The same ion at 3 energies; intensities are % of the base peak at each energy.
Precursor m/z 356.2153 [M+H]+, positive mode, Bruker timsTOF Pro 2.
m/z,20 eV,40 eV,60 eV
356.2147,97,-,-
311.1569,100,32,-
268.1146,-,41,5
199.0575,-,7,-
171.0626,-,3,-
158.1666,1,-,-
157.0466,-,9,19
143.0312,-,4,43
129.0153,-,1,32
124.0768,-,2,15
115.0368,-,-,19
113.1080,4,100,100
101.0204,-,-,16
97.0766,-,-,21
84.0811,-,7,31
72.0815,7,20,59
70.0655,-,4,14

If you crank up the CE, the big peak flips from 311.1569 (C16H21F2N2O2+) to 113.1080 (C6H13N2+).
Question: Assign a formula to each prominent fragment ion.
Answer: 311.1569 C16H21F2N2O2+; 268.1146 C14H16F2NO2+; 157.0466 C8H7F2O+; 143.0312 C7H5F2O+; 129.0153 C6H3F2O+; 115.0368 C6H5F2+; 113.1080 C6H13N2+; 101.0204 C5H3F2+
Question: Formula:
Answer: C18H27F2N3O2
Question: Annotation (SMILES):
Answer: CN(C)CCN1CCN(C(=O)CCCOc2ccc(F)cc2F)CC1
Question: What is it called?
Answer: 4-(2,4-difluorophenoxy)-1-{4-[2-(dimethylamino)ethyl]piperazin-1-yl}butan-1-one
